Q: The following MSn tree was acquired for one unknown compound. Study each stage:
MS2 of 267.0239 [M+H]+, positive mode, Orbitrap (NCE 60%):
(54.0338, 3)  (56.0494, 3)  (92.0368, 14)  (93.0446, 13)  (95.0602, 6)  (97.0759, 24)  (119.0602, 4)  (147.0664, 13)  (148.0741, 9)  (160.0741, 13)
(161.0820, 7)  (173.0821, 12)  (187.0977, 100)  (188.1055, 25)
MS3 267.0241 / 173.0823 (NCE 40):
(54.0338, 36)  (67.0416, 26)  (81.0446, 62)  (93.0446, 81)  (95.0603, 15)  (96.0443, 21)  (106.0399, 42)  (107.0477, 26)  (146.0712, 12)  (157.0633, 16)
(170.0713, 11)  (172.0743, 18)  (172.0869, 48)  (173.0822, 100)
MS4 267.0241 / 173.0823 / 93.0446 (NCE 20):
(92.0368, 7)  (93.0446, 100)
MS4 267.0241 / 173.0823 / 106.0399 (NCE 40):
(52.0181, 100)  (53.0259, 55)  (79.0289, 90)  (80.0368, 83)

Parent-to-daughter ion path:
C10H12BrN4+, minus CH3Br gives C9H9N4+, minus C4H4N2 gives C5H5N2+
C10H12BrN4+, minus CH3Br gives C9H9N4+, minus C4H5N gives C5H4N3+
formula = C10H11BrN4
smiles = Brc1c[nH]c(-c2nnc3n2CCCC3)c1
